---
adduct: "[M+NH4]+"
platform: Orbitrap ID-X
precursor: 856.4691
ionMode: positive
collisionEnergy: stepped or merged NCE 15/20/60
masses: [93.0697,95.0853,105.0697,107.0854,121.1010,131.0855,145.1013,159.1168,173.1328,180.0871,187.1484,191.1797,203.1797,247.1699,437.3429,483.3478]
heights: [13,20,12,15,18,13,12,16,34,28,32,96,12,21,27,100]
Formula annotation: C43H66O16
Q: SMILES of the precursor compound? COC(=O)C1(C)CCC2(C(=O)OC3OC(CO)C(O)C(O)C3O)CCC3(C)C(=CCC4C5(C)CCC(OC6OC(C(=O)O)C(O)C(O)C6O)C(C)(C)C5CCC43C)C2C1
It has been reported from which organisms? Talinum fruticosum, Chenopodium quinoa
